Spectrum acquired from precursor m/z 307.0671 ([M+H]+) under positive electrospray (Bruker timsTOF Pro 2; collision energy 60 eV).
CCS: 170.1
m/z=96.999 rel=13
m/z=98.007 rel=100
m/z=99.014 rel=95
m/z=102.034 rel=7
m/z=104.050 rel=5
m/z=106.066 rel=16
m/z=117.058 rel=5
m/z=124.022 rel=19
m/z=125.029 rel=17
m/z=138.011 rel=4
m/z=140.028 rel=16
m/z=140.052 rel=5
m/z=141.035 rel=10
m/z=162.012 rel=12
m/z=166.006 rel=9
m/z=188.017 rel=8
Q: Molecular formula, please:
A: C15H15ClN2OS
Q: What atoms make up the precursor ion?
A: C15H16ClN2OS+
Q: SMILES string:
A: Cc1cccc(Cl)c1NC(=O)c1cnc(CC2CC2)s1
Q: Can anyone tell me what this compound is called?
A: N-(2-chloro-6-methylphenyl)-2-(cyclopropylmethyl)-1,3-thiazole-5-carboxamide
